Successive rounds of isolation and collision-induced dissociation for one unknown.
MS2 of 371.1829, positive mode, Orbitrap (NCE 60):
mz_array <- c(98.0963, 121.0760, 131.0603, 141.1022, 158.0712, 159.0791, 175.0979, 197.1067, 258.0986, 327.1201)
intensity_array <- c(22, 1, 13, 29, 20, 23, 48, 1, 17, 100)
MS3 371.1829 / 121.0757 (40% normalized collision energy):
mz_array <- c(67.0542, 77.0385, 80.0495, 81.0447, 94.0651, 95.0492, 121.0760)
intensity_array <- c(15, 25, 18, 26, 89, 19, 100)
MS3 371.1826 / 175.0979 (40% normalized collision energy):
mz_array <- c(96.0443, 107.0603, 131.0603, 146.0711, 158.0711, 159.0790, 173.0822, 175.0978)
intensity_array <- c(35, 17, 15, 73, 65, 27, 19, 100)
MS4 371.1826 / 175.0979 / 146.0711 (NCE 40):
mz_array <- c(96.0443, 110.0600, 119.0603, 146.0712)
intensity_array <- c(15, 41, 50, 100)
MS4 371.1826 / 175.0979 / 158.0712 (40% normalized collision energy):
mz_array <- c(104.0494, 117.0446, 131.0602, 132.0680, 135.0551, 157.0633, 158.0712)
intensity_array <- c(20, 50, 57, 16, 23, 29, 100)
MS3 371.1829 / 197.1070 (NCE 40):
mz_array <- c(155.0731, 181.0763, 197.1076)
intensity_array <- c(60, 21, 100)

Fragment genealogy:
C18H23N6O3+, minus C11H14N4O3 gives C7H9N2+
C18H23N6O3+, minus C9H12N2O3 gives C9H11N4+, minus CH3N gives C8H8N3+
C18H23N6O3+, minus C9H12N2O3 gives C9H11N4+, minus H3N gives C9H8N3+
Q: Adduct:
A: [M+H]+
Q: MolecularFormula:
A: C18H22N6O3
Q: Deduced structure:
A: CCC1(CC)NC(=O)N(CC(=O)NCc2ccnc(-n3ccnc3)c2)C1=O
Q: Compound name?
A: 2-(4,4-diethyl-2,5-dioxoimidazolidin-1-yl)-N-{[2-(1H-imidazol-1-yl)pyridin-4-yl]methyl}acetamide
